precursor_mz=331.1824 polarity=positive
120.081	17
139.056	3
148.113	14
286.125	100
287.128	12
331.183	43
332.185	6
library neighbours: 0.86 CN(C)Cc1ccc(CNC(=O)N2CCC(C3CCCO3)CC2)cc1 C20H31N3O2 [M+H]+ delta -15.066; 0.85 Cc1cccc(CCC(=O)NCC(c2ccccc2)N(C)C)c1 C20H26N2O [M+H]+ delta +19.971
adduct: [M+H]+
formula: C19H23FN2O2
smiles: N(C)(C)CC(NC(=O)Cc1ccc(OC)c(F)c1)c1ccccc1
instrument: Bruker timsTOF Pro 2
collision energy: 20 eV
ccs: 179.3
